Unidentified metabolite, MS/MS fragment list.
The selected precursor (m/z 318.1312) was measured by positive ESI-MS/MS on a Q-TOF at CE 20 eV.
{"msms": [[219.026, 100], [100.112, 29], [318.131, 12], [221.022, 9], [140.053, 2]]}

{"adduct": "[M+H]+", "formula": "C13H23N3O2S2", "smiles": "C1CC(C)CN(S(=O)(=O)NCCc2ncc(CC)s2)C1"}
